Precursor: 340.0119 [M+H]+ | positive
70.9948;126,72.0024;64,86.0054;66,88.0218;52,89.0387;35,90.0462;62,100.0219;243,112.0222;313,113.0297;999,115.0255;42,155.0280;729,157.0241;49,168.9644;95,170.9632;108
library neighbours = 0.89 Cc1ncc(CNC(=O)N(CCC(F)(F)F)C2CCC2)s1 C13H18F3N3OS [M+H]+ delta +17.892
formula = C13H14BrN3OS
fragments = 155.0280 C6H7N2OS+, 113.0297 C5H7NS+, 112.0222 C5H6NS+
smiles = Cc1ncc(CNC(=O)NCc2ccc(Br)cc2)s1
name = 1-[(4-bromophenyl)methyl]-3-[(2-methyl-1,3-thiazol-5-yl)methyl]urea
instrument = Bruker timsTOF Pro 2
collision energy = 60 eV
ccs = 167.2
